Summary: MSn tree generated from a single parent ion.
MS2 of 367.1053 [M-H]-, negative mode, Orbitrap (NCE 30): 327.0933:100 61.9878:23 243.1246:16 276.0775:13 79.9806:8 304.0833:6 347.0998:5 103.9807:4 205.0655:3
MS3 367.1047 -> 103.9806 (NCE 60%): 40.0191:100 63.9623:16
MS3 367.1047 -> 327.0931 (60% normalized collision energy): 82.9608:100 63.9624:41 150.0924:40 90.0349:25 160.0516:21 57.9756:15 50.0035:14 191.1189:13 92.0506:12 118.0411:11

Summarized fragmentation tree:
C13H18F3N4O3S- -(C11H16F3N3O)-> C2H2NO2S-
C13H18F3N4O3S- -(F2H2)-> C13H16FN4O3S-
Give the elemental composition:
C13H19F3N4O3S
Structure, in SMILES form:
N1(C(=O)c2cn(CC(F)(F)F)nc2C)CCCC(CS(N)(=O)=O)C1
